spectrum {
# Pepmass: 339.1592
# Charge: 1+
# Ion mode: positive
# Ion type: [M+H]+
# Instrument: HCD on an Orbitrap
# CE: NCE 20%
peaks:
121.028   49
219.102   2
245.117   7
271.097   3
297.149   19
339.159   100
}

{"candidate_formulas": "C21H22O4 (+0.3 ppm), C13H24ClFN4O3 (-0.5 ppm), C9H22F4N6OS (+2.2 ppm), C22H23FS (+4.4 ppm); 26 CHNOPSFCl formulas within 5 ppm", "formula": "C21H22O4", "rdbe": "11", "class": "Phenylpropanoids and polyketides > Linear 1,3-diarylpropanoids", "np_class": "Shikimates and Phenylpropanoids / Flavonoids / Chalcones", "smiles": "C=C(C)C(C)c1cc(C=CC(=O)c2ccc(O)cc2)c(OC)cc1O", "name": "Licochalcone E", "main_family": "Fabaceae"}
